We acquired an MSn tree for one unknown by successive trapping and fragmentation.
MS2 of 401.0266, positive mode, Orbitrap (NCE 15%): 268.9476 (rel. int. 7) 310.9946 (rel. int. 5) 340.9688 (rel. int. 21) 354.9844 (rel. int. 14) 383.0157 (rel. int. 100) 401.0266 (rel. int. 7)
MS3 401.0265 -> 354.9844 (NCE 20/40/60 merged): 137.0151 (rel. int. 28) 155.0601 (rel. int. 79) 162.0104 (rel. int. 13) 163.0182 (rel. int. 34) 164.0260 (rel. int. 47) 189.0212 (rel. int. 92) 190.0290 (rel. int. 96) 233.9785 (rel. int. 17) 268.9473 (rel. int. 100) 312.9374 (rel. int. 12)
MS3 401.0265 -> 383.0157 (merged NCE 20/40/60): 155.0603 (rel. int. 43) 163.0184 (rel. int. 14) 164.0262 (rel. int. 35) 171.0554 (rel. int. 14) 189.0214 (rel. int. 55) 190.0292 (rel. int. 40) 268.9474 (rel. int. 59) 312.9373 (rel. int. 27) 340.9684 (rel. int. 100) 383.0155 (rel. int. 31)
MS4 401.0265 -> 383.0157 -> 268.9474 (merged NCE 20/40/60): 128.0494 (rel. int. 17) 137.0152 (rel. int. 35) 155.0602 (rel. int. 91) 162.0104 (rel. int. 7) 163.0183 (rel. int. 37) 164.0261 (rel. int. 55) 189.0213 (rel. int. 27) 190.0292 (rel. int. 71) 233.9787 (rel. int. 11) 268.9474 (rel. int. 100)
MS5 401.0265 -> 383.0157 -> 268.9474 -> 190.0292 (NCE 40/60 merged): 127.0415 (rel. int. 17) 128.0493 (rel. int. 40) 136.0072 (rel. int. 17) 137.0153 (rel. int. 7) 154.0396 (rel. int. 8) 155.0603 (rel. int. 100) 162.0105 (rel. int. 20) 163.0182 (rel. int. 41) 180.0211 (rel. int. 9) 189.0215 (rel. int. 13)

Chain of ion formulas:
C16H19BrClN2O3+ -(C2H6O)-> C14H13BrClN2O2+
C16H19BrClN2O3+ -(H2O)-> C16H17BrClN2O2+ -(C6H10O2)-> C10H7BrClN2+
adduct: [M+H]+
formula: C16H18BrClN2O3
smiles: CCOC(=O)c1nc(Br)n(C(C)C)c1C(O)c1ccc(Cl)cc1
